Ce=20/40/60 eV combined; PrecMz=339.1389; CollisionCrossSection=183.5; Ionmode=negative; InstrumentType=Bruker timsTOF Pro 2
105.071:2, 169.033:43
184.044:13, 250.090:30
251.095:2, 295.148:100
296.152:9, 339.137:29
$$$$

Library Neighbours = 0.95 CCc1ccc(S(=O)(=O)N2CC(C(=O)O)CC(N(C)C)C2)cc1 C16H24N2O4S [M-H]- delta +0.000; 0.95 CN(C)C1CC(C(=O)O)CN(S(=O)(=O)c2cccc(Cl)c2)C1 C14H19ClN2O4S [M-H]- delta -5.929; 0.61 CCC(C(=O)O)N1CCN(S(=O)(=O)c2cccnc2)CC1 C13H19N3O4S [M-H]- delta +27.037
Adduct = [M-H]-
Formula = C16H24N2O4S
Fragments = 295.148 C15H23N2O2S-, 250.090 C13H16NO2S-, 184.044 C8H10NO2S-, 169.033 C8H9O2S-
Rdbe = 6
Smiles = Cc1ccc(S(=O)(=O)N2CC(C(=O)O)CC(N(C)C)C2)cc1C
Name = 5-(dimethylamino)-1-(3,4-dimethylbenzenesulfonyl)piperidine-3-carboxylic acid
